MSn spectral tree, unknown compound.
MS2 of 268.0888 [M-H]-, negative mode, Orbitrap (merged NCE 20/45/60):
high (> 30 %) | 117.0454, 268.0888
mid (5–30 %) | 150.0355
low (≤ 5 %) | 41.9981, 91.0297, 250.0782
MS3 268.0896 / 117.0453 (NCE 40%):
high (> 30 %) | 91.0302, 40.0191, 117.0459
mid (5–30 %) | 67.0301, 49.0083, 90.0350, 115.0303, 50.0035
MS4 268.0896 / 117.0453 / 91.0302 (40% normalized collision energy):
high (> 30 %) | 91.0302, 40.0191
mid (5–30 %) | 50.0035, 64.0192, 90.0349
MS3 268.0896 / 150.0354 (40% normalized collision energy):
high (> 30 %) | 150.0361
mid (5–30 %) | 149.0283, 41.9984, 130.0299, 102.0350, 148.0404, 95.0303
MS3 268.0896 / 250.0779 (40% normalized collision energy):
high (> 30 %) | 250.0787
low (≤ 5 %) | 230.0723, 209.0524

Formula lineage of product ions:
C15H11FN3O-, minus C8H6FNO gives C7H5N2-, minus C2H2 gives C5H3N2-
C15H11FN3O-, minus H2O gives C15H9FN3-
formula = C15H12FN3O
name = N-(4-fluoro-2-methylphenyl)imidazo[1,2-a]pyridine-6-carboxamide
smiles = O=C(Nc1ccc(F)cc1C)c1ccc2nccn2c1
